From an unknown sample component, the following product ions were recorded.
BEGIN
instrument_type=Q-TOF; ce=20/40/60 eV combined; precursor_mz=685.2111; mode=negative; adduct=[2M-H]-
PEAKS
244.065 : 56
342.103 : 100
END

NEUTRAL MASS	343.1090
FORMULA	C15H21NO6S
RDBE	6
SMILES	COCc1ccc(OC)c(S(=O)(=O)N(C)C2CC(C(=O)O)C2)c1
